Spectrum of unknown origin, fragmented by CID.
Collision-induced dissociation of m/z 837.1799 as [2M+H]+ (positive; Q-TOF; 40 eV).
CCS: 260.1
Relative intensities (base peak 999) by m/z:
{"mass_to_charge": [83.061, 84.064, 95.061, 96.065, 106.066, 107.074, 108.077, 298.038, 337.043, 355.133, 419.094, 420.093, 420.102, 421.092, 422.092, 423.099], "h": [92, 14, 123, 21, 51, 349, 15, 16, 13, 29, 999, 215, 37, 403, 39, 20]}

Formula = C19H19ClN4O3S
Groups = amide; aniline nitrogen; sulfonamide; benzene ring; pyrazole; aryl chloride
Name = 2-chloro-5-[methyl(phenyl)sulfamoyl]-N-[(3-methyl-1H-pyrazol-4-yl)methyl]benzamide
Smiles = c1(N(C)S(=O)(=O)c2ccc(Cl)c(C(=O)NCc3c[nH]nc3C)c2)ccccc1
